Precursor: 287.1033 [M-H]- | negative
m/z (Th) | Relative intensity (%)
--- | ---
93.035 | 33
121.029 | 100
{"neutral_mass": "288.1110", "candidate_formulas": "C15H16N2O4 (-1.5 ppm), C9H17N6O3P (+2.1 ppm), C10H19F3N2O2S (-4.7 ppm), C11H20N4OS2 (+9.5 ppm); 36 CHNOPSFCl formulas within 10 ppm", "formula": "C15H16N2O4", "smiles": "CCc1nc(C(=O)N2CCOc3cc(O)ccc3C2)co1", "name": "4-(2-ethyl-1,3-oxazole-4-carbonyl)-2,3,4,5-tetrahydro-1,4-benzoxazepin-8-ol", "instrument": "Bruker timsTOF Pro 2", "collision_energy": "60 eV", "ccs": "172.6"}
